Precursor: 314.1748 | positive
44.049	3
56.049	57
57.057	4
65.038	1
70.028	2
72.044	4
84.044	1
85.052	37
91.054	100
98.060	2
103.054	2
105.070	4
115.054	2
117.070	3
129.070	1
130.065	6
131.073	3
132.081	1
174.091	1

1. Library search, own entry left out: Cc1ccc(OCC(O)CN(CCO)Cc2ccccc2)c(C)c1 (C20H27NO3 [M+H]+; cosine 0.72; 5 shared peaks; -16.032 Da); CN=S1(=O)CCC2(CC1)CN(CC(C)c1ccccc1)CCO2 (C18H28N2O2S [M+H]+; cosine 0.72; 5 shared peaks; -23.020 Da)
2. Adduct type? [M+H]+
3. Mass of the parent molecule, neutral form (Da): 313.1678
4. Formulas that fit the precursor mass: C19H23NO3 (-0.9 ppm), C10H25FN5O3P (-1.2 ppm), C14H24ClN5O (+1.9 ppm), C13H24N5O2P (+2.4 ppm); 15 CHNOPSFCl formulas within 5 ppm
5. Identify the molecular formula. C19H23NO3
6. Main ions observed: 130.065 C9H8N+; 105.070 C8H9+; 91.054 C7H7+; 85.052 C4H7NO+; 56.049 C3H6N+
7. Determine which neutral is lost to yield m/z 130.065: C10H16O3
8. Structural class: Benzenoids > Phenol ethers
9. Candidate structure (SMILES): CCOc1ccccc1OC(c1ccccc1)C1CNCCO1
10. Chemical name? Reboxetine
11. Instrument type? Orbitrap ID-X
12. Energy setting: NCE 60%
